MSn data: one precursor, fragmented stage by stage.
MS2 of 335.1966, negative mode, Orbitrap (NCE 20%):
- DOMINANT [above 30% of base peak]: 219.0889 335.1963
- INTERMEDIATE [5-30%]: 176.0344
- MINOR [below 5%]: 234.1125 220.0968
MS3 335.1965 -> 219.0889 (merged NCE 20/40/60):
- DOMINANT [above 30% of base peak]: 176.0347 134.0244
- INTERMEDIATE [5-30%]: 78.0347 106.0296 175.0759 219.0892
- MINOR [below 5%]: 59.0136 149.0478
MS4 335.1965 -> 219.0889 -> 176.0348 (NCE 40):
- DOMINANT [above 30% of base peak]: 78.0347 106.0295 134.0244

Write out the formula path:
C18H27N2O4- -(C6H14NO)-> C12H13NO3- -(C3H7)-> C9H6NO3-
{"adduct": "[M-H]-", "formula": "C18H28N2O4", "class": "Organic oxygen compounds > Organooxygen compounds > Carbonyl compounds", "smiles": "CCCC(=O)Nc1ccc(OCC(O)CNC(C)C)c(C(C)=O)c1", "name": "acebutolol"}
